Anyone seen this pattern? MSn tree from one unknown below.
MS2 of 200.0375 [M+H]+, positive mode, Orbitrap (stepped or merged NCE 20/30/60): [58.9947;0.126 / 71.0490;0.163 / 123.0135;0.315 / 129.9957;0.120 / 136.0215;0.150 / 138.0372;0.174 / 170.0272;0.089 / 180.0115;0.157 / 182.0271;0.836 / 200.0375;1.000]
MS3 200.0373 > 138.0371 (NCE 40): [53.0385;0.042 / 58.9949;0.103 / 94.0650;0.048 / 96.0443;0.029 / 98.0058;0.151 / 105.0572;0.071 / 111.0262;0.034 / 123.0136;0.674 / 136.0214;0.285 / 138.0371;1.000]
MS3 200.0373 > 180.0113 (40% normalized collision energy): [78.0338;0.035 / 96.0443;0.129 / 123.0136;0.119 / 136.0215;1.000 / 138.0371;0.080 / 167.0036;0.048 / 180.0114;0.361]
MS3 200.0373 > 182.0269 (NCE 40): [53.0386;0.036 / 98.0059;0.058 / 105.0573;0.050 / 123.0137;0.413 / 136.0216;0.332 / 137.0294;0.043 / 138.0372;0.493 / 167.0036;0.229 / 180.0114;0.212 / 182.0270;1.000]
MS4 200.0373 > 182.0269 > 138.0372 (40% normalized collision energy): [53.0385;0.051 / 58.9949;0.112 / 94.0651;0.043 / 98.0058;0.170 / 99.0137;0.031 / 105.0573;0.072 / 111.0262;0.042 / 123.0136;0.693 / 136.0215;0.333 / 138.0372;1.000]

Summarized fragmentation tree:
C8H10NO3S+ -(CH2O3)-> C7H8NS+
C8H10NO3S+ -(H4O)-> C8H6NO2S+
C8H10NO3S+ -(H2O)-> C8H8NO2S+ -(CO2)-> C7H8NS+
formula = C8H9NO3S
smiles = O=C(O)c1cnc(C2CCCO2)s1
